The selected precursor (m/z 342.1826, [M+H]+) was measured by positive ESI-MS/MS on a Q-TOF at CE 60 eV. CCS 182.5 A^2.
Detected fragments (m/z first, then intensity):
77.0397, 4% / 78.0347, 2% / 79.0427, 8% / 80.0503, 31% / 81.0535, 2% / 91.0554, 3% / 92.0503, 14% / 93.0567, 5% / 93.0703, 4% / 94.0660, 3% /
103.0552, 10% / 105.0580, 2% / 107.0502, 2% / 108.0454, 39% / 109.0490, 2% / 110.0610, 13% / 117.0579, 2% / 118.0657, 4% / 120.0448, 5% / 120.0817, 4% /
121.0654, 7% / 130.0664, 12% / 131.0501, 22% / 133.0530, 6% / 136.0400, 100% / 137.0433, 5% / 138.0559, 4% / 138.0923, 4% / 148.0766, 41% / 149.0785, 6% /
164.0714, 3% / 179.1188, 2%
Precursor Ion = C19H24N3O3+
Formula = C19H23N3O3
Groups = amide, pyridine
Smiles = n1cccc(C2OCCC2N(C)C(=O)c2ccc(C)nc2OCC)c1
Name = 2-ethoxy-N,6-dimethyl-N-[(2R,3S)-2-(pyridin-3-yl)oxolan-3-yl]pyridine-3-carboxamide
